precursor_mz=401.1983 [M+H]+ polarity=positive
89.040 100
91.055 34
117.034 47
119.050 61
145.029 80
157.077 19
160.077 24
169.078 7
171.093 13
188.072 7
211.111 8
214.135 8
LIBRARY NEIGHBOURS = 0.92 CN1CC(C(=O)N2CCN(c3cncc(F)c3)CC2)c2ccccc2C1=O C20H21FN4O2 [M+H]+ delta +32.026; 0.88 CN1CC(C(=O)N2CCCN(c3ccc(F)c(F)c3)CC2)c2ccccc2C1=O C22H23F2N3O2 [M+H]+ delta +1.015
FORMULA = C24H24N4O2
RDBE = 15
NAME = 4-[4-(isoquinolin-4-yl)piperazine-1-carbonyl]-2-methyl-1,2,3,4-tetrahydroisoquinolin-1-one
SMILES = c1cccc2c1C(C(=O)N1CCN(c3cncc4ccccc34)CC1)CN(C)C2=O
INSTRUMENT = Bruker timsTOF Pro 2
COLLISION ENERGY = 60 eV
CCS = 185.8
